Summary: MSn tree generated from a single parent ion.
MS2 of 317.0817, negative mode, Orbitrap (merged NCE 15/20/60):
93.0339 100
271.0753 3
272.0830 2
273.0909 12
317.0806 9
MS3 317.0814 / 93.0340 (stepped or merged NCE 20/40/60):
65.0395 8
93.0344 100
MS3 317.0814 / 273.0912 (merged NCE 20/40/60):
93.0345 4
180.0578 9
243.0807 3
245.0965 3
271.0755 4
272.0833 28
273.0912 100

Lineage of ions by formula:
C20H13O4-, minus C14H8O3 gives C6H5O-
C20H13O4-, minus CO2 gives C19H13O2-
- So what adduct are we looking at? [M-H]-
- Best-fit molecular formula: C20H14O4
- Class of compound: Organoheterocyclic compounds > Benzofurans > Benzofuranones
- Connectivity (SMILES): O=C1OC(c2ccc(O)cc2)(c2ccc(O)cc2)c2ccccc21
- Identify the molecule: phenolphthalein
